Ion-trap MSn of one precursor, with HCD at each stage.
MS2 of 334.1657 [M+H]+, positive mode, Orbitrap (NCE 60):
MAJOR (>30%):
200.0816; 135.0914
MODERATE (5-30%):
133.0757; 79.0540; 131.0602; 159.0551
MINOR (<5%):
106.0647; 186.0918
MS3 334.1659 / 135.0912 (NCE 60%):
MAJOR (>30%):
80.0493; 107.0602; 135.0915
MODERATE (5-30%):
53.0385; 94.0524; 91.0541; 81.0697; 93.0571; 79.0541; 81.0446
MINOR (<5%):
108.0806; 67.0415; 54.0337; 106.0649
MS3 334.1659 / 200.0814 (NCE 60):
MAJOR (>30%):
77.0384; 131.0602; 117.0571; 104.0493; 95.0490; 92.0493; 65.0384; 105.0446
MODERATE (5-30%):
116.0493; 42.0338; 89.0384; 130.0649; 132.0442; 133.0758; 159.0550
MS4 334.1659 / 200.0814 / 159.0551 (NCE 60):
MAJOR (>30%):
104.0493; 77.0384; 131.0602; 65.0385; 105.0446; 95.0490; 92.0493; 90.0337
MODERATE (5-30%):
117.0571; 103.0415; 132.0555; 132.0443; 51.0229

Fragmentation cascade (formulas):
C19H20N5O+, minus C11H9N3O gives C8H11N2+
C19H20N5O+, minus C8H10N2 gives C11H10N3O+, minus C2H3N gives C9H7N2O+
FORMULA: C19H19N5O
SMILES: Cc1cc(NC(=O)c2ncnc3c2CCCC3)n(-c2ccccc2)n1
